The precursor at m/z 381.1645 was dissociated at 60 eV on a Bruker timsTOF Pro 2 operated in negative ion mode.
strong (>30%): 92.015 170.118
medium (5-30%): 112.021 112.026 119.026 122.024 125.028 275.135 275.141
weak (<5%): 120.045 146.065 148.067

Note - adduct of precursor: [M+HCOO]-. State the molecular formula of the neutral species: C15H23F3N2O3. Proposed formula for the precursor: C16H24F3N2O5-. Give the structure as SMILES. CC(C)(C(=O)N1CC(C(N)=O)C(C(F)(F)F)C1)C1CCOCC1.
